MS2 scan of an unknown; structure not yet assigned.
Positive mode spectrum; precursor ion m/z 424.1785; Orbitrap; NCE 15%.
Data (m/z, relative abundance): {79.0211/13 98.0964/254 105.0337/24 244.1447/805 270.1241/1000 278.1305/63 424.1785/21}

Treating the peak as [M+H]+ leaves a neutral of 424.1785 - 1.0073 = 423.1712 Da.
Tolerance 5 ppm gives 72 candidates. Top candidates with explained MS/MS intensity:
C23H26N3O3P +0.1 ppm, 99%
C24H26ClN3O2 -0.3 ppm, 99%
C17H25F4N5OS -0.9 ppm, 100%
C22H22FN5O3 +1.3 ppm, 99%
C19H27Cl2N7 +1.7 ppm, 99%
Explained-intensity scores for C22H22FN5O3 and C17H25F4N5OS are indistinguishable; the molecular formula is C22H22FN5O3 (+1.3 ppm, RDBE 14).
Annotated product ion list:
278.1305 C14H17FN3O2+, loss of C8H6N2O
270.1241 C15H16N3O2+, loss of C7H7FN2O
244.1447 C14H18N3O+, loss of C8H5FN2O2
98.0964 C6H12N+, loss of C16H11FN4O3
Fragment-to-structure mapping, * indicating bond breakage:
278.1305 *C1CCCCCN1C(=O)Nc1ccc(F)c(C(N)=O)c1
270.1241 *C(=O)N1CCCCCC1c1noc(-c2ccccc2)n1
244.1447 *N1CCCCCC1c1noc(-c2ccccc2)n1
98.0964 *C1CCCCCN1*
In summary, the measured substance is NC(=O)c1cc(NC(=O)N2CCCCCC2c2noc(-c3ccccc3)n2)ccc1F, of composition C22H22FN5O3.
